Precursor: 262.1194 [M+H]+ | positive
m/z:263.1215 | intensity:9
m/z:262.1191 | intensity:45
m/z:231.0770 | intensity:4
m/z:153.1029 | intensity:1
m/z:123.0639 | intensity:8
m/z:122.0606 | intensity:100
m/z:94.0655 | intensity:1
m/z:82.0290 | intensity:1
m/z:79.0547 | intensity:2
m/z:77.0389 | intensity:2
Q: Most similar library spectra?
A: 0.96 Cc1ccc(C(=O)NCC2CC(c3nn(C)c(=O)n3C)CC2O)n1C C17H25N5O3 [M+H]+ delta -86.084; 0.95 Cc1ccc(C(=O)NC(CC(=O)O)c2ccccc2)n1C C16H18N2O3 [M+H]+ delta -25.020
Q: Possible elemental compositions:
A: C13H15N3O3 (+3.0 ppm), C12H20ClNO3 (-4.0 ppm), C10H19ClF3NO (+5.4 ppm), C7H16N7O2P (+6.9 ppm); 16 CHNOPSFCl formulas within 10 ppm
Q: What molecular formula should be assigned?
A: C13H15N3O3
Q: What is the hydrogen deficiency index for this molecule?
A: 8
Q: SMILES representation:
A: COc1cccc(CN(C)C(=O)c2cc(C)no2)n1
Q: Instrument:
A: Bruker timsTOF Pro 2
Q: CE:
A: 20 eV
Q: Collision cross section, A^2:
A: 157.7
